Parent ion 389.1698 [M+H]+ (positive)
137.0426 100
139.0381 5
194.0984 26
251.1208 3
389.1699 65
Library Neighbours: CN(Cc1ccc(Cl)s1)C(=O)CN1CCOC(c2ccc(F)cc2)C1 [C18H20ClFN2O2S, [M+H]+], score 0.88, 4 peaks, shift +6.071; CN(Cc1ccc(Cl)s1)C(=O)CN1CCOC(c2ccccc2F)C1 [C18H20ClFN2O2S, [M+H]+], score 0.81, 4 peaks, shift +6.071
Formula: C21H25FN2O2S
Fragments: 194.0984 C11H13FNO+
Smiles: CSc1ccc(CN(C)C(=O)CN2CCOC(c3ccc(F)cc3)C2)cc1
Instrument: Bruker timsTOF Pro 2
Collision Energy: 20 eV
Ccs: 196.7
